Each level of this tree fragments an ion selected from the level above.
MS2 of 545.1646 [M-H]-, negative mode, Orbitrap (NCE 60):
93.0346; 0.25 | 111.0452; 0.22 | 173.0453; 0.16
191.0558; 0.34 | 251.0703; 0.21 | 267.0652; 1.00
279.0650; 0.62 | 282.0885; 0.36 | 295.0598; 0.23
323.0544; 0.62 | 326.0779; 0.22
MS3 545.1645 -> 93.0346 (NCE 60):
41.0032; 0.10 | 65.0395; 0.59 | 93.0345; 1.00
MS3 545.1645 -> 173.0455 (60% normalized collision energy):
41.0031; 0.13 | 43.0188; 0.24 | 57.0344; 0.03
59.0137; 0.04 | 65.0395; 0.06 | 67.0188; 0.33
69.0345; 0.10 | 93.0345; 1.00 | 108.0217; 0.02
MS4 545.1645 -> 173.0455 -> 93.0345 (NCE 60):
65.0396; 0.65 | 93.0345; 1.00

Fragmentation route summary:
C27H29O12- -(C21H24O11)-> C6H5O-
C27H29O12- -(C20H20O7)-> C7H9O5- -(CH4O4)-> C6H5O-
{"formula": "C27H30O12", "class": "Phenylpropanoids and polyketides > 2-arylbenzofuran flavonoids", "smiles": "COc1cc(C2Oc3c(OC)cc(C=CC(=O)OC4CC(O)(C(=O)O)CC(O)C4O)cc3C2CO)ccc1O"}
